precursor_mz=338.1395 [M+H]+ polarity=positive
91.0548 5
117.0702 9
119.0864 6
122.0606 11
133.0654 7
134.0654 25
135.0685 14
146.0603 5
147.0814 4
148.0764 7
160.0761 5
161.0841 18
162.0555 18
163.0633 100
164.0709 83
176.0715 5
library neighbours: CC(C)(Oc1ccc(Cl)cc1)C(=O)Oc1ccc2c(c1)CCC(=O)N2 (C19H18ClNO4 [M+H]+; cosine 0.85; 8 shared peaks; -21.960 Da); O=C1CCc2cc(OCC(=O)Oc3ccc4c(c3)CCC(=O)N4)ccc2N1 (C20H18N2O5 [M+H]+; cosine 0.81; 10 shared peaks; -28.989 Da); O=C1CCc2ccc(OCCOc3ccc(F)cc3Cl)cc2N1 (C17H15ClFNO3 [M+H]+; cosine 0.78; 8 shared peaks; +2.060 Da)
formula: C20H19NO4
fragments: 164.0709 C9H10NO2+, 163.0633 C9H9NO2+, 162.0555 C9H8NO2+, 161.0841 C10H11NO+, 148.0764 C9H10NO+, 135.0685 C8H9NO+, 122.0606 C7H8NO+, 117.0702 C9H9+
diagnostic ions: 91.0548 = benzyl/tropylium
groups: ester, lactam, benzene ring
smiles: O=C1CCc2cc(OC(=O)COc3ccc4c(c3)CCC4)ccc2N1
instrument: Bruker timsTOF Pro 2
collision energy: 40 eV
ccs: 195.7
